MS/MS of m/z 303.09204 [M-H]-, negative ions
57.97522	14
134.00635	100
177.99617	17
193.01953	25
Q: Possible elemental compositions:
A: C14H16N4O2S (-0.3 ppm), C22H12N2 (-2.4 ppm), C9H17ClN8S (+2.5 ppm), C11H22F2O3S2 (+4.8 ppm); 28 CHNOPSFCl formulas within 5 ppm
Q: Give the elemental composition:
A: C14H16N4O2S
Q: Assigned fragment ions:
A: 177.99617 C8H4NO2S-; 134.00635 C7H4NS-
Q: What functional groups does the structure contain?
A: ester, methoxy, secondary amine, thiophene, imidazole
Q: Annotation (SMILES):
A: COC(=O)c1cc2cc(CNCCn3ccnc3)sc2[nH]1
Q: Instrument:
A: Orbitrap ID-X
Q: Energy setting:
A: NCE 60%
